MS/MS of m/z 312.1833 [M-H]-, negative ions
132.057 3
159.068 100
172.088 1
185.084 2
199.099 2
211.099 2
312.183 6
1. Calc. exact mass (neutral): 313.1903
2. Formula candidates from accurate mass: C17H23N5O (+1.0 ppm), C9H27N7O3S (+3.1 ppm), C16H27NO5 (+5.3 ppm), C14H29F2NO2S (+6.0 ppm); 18 CHNOPSFCl formulas within 10 ppm
3. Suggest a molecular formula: C17H23N5O
4. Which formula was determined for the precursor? C17H22N5O-
5. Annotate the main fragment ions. 159.068 C8H7N4-
6. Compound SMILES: CC(C)(C)C1NC(=O)CCC1Nc1cc(C#N)nc(C2CC2)n1
7. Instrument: Bruker timsTOF Pro 2
8. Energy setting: 40 eV
9. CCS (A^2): 179.8
